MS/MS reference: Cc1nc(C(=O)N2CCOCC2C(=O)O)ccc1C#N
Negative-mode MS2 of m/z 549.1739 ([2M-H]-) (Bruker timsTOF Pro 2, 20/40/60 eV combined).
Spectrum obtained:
- abundant (>30%): 274.0830
- less abundant (5-30%): 117.0448	161.0354	202.1007	133.0401	230.0946
Collision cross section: 222.2
